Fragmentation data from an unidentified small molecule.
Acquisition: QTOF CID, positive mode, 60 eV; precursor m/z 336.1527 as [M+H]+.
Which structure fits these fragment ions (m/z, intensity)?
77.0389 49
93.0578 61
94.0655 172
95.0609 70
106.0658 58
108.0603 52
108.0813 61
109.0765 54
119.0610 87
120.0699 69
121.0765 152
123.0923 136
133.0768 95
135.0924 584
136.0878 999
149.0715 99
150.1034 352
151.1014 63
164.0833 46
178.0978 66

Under [M+H]+, neutral M equals 336.1527 - 1.0073 = 335.1454 Da.
45 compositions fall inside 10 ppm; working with C17H19F2N3O2 (+2.7 ppm; RDBE 9).
Proposed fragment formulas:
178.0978 C9H12N3O+, loss of C8H8F2O
149.0715 C8H9N2O+, loss of C9H11F2NO
121.0765 C7H9N2+, loss of C10H11F2NO2
95.0609 C5H7N2+, loss of C12H13F2NO2
94.0655 C6H8N+, loss of C11H12F2N2O2
The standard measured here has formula C17H19F2N3O2 and structure CC(Oc1ccc(F)c(F)c1)C(=O)NC1CCCc2nn(C)cc21.
